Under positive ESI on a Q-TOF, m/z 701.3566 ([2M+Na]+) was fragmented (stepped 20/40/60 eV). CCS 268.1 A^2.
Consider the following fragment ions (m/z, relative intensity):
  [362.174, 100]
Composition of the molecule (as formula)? C21H25NO3
